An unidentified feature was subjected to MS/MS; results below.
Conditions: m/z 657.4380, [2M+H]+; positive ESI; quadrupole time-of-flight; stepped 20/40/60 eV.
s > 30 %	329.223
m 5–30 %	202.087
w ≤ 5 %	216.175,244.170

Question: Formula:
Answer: C20H28N2O2
Question: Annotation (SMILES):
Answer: N1(Cc2ccc(C(=O)N3CC(CC)CCC3C)cc2)CCCC1=O
